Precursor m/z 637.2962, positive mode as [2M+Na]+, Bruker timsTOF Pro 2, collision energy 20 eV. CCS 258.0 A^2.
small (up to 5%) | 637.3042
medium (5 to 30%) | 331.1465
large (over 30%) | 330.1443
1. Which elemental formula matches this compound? C15H21N3O4
